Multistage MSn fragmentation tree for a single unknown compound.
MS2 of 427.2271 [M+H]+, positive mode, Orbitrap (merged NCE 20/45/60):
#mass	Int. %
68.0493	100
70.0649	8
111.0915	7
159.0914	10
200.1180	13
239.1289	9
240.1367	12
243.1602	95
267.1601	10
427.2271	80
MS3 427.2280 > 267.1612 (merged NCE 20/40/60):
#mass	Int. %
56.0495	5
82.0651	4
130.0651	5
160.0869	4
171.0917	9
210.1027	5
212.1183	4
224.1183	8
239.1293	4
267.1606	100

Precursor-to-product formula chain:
C22H31N6OS+ -(C6H12N2OS)-> C16H19N4+
1. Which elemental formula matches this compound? C22H30N6OS
2. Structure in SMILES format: Cc1cc(N2CCN(C3CNC(C(=O)N4CCSC4)C3)CC2)n(-c2ccccc2)n1
3. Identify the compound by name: Teneligliptin
